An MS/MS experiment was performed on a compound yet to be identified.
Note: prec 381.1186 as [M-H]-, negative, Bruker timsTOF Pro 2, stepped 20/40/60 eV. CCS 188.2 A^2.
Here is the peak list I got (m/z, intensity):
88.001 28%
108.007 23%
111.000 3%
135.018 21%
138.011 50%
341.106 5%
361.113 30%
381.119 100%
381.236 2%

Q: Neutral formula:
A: C17H17F3N4O3
Q: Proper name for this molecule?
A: N-[4-methyl-3-(morpholine-4-carbonyl)phenyl]-4-(trifluoromethyl)-1H-pyrazole-5-carboxamide
Q: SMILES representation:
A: Cc1ccc(NC(=O)c2[nH]ncc2C(F)(F)F)cc1C(=O)N1CCOCC1
